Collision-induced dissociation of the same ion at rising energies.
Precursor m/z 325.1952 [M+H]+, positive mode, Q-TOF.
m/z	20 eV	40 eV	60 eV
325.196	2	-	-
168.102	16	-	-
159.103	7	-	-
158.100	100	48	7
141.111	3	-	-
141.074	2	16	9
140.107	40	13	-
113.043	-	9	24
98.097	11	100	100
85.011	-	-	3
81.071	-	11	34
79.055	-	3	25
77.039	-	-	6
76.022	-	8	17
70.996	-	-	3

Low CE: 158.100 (C8H16NS+) most intense. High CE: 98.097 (C6H12N+) most intense.
1. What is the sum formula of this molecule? C17H28N2O2S
2. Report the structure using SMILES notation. C1CC(CC(NC(C)=O)C(=O)N2CCSC3CCCCC32)C1
